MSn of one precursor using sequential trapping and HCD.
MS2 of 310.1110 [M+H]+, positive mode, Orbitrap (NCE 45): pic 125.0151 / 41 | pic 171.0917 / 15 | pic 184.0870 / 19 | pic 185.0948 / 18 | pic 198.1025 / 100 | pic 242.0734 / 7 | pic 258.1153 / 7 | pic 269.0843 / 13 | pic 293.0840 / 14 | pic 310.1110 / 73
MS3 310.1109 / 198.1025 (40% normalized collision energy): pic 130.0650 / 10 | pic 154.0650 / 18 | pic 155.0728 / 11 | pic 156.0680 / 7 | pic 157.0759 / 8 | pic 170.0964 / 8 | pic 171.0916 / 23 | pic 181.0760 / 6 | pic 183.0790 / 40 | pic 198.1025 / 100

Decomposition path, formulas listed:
C18H17ClN3+, minus C6H5Cl gives C12H12N3+
Q: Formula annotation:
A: C18H16ClN3
Q: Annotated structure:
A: Cc1cc2n(n1)C(c1ccc(Cl)cc1)Nc1c(C)cccc1-2
